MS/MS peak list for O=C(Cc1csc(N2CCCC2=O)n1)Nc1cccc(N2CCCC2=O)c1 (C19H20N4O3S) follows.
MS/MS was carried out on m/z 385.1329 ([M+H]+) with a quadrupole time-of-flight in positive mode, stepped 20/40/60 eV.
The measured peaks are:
92.050 4
108.068 4
109.076 5
120.068 8
121.076 8
137.071 8
148.064 3
153.049 27
159.092 6
177.103 100
181.044 90
183.042 6
209.039 76
211.036 5
367.122 4
385.134 83
